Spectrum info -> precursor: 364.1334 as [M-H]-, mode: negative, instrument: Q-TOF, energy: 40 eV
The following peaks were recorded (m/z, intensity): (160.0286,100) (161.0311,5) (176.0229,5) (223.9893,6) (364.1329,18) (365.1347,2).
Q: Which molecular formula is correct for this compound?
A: C17H23N3O4S
Q: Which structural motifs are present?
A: sulfonamide; benzene ring; pyrimidine
Q: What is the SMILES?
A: O=S(=O)(c1ccc2[nH]c(=O)[nH]c(=O)c2c1)N(C)C(C)C1CCCCC1
Q: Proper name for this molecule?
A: N-(1-cyclohexylethyl)-N-methyl-2,4-dioxo-1,2,3,4-tetrahydroquinazoline-6-sulfonamide
